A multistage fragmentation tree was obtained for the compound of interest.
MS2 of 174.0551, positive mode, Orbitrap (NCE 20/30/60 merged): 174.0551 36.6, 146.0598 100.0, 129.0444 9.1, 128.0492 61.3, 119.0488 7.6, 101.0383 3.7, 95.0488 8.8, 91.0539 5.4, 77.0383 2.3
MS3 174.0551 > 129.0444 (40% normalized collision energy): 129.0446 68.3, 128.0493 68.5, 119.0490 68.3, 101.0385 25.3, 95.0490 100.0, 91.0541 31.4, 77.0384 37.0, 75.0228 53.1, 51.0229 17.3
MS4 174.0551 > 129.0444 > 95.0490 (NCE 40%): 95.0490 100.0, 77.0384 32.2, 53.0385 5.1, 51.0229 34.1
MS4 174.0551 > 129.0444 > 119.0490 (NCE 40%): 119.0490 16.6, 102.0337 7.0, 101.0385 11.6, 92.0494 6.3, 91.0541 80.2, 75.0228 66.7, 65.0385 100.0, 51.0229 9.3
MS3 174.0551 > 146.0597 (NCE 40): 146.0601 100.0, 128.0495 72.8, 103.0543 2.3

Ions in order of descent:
C10H8NO2+ -(CO)-> C9H8NO+
- Determine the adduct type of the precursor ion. [M+H]+
- Molecular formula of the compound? C10H7NO2
- Deduced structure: C(=O)(O)c1nccc2ccccc12
- Identified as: Isoquinoline-1-carboxylic acid
